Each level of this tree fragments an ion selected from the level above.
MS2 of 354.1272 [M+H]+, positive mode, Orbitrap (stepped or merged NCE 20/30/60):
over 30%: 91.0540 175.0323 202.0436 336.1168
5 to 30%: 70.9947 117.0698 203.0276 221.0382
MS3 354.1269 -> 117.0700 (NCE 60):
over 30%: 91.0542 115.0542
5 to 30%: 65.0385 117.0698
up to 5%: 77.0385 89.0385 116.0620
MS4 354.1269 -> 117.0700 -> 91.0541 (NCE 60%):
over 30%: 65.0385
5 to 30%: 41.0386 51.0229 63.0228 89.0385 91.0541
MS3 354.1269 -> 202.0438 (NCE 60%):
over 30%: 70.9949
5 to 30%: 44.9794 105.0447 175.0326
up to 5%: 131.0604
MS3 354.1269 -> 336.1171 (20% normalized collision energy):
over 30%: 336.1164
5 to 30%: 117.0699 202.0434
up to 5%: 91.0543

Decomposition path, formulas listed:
C19H20N3O2S+ -(C10H11N3O2S)-> C9H9+ -(C2H2)-> C7H7+
C19H20N3O2S+ -(C9H12O2)-> C10H8N3S+
C19H20N3O2S+ -(H2O)-> C19H18N3OS+
Which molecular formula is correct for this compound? C19H19N3O2S
Q: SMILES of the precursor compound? O=C(Cc1csc(-c2ccccn2)n1)NC(CO)Cc1ccccc1
